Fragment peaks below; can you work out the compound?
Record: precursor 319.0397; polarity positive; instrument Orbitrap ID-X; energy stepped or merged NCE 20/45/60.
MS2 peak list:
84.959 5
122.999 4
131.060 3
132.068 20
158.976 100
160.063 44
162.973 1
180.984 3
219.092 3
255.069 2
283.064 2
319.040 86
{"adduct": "[M+H]+", "fragments": "160.063 C9H8N2O+, 158.976 C7H5Cl2+, 132.068 C8H8N2+, 131.060 C8H7N2+, 122.999 C7H4Cl+", "formula": "C16H12Cl2N2O", "smiles": "Clc1cccc(Cl)c1Cn1c(=O)c(C)nc2ccccc21"}
